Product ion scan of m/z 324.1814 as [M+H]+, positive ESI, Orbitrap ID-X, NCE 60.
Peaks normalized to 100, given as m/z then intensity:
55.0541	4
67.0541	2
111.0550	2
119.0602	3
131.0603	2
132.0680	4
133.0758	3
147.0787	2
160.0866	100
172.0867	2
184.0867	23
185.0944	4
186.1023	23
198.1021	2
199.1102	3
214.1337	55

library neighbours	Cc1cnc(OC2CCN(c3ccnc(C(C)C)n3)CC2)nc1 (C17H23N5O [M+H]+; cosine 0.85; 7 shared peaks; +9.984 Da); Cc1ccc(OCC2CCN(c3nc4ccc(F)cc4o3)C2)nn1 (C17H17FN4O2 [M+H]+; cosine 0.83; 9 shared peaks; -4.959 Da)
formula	C18H21N5O
fragments	214.1337 C13H16N3+, 184.0867 C11H10N3+, 160.0866 C9H10N3+
smiles	Cc1ccc(OCC2CCN(c3nc4ccccc4n3C)C2)nn1
